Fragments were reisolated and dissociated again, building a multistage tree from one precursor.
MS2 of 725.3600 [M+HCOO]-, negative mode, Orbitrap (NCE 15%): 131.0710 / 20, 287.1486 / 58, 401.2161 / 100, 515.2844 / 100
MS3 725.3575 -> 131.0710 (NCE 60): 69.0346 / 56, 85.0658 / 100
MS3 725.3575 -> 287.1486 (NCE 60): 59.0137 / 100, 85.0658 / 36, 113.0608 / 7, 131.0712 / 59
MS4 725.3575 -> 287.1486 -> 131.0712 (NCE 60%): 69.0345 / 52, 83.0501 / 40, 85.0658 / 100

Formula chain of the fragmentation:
C33H57O17- -(C27H46O14)-> C6H11O3-
C33H57O17- -(C19H34O11)-> C14H23O6- -(C8H12O3)-> C6H11O3-
Which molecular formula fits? C32H56O15. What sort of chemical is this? Depsipeptides. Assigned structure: CCC(C)C(OC(C)=O)C(=O)OC(C(=O)OC(C(=O)OC(C(=O)OCC(O)C(O)C(O)C(O)CO)C(C)CC)C(C)CC)C(C)CC.
